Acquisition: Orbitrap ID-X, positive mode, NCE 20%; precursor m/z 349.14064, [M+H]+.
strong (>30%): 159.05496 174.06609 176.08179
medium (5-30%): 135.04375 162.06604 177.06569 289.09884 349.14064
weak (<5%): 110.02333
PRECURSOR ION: C18H17N6O2+
FRAGMENTS: 176.08179 C9H10N3O+; 174.06609 C9H8N3O+; 162.06604 C8H8N3O+; 159.05496 C9H7N2O+
FORMULA: C18H16N6O2
GROUPS: amide, benzene ring, pyrazole, pyrimidine
NAME: 7-[(1-methyl-1H-indazol-3-yl)carbonyl]-5,6,7,8-tetrahydropyrazolo[1,5-a]pyrido[4,3-d]pyrimidin-9(1H)-one
SMILES: Cn1nc(C(=O)N2CCc3nc4cc[nH]n4c(=O)c3C2)c2ccccc21
